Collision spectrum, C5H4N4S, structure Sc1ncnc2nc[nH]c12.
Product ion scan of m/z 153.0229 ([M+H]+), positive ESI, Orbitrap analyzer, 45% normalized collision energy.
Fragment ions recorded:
abundant (above 30% of base peak):
119.0349
less abundant (5-30%):
67.0287 92.0240 99.0008 126.0118 153.0228
low abundance (below 5%):
48.0026 71.9899 94.0397
